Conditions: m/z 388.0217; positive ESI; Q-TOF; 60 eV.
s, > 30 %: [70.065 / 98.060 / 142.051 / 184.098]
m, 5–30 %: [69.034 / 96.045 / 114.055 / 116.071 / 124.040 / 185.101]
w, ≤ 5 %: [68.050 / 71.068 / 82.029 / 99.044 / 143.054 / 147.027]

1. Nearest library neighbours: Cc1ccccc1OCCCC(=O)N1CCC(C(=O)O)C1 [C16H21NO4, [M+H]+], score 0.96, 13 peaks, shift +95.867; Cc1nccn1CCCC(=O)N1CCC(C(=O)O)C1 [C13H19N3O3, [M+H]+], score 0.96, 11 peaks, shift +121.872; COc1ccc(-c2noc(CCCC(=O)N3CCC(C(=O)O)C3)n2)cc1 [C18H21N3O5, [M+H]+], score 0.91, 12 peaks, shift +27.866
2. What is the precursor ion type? [M+H]+
3. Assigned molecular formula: C15H18BrNO4S
4. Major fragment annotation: 184.098 C9H14NO3+, 142.051 C6H8NO3+, 124.040 C6H6NO2+, 116.071 C5H10NO2+, 114.055 C5H8NO2+, 98.060 C5H8NO+, 96.045 C5H6NO+, 70.065 C4H8N+
5. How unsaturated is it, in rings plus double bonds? 7
6. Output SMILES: O=C(O)C1CCN(C(=O)CCCS(=O)c2ccc(Br)cc2)C1
